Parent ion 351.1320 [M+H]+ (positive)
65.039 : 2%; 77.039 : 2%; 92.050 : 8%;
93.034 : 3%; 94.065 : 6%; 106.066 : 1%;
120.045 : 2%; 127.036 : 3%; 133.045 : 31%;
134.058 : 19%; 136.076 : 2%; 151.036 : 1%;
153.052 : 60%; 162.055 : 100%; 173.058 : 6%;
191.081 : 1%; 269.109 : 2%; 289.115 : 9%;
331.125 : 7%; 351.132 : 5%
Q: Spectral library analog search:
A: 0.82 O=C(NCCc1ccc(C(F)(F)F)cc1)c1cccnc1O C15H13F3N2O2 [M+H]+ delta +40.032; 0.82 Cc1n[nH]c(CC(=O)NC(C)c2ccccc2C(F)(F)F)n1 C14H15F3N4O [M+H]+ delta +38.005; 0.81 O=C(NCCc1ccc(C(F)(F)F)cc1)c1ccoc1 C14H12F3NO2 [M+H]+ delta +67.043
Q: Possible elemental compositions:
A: C10H19ClF4N6O (+0.6 ppm), C18H17F3N2O2 (+1.5 ppm), C10H25Cl2FN6S (+7.1 ppm), C17H25Cl2FO2 (+9.0 ppm), C9H21ClF2N6O4 (-9.6 ppm); 88 CHNOPSFCl formulas within 10 ppm
Q: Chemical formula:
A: C18H17F3N2O2
Q: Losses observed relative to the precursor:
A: FH (hydrogen fluoride) to 331.125
Q: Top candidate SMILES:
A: CC(=O)Nc1cccc(C(=O)NCCc2ccc(C(F)(F)F)cc2)c1
Q: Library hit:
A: 3-acetamido-N-{2-[4-(trifluoromethyl)phenyl]ethyl}benzamide
Q: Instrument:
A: Bruker timsTOF Pro 2
Q: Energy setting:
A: stepped 20/40/60 eV
Q: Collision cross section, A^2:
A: 178.5
